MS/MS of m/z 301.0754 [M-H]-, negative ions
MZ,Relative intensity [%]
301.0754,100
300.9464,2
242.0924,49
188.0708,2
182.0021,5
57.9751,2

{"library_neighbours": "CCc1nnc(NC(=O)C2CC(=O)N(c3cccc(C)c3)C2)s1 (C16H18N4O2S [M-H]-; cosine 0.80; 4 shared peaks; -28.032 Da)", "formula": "C14H14N4O2S", "smiles": "c1nnc(NC(=O)C2CC(=O)N(c3ccc(C)cc3)C2)s1", "instrument": "Orbitrap ID-X", "collision_energy": "NCE 20%"}
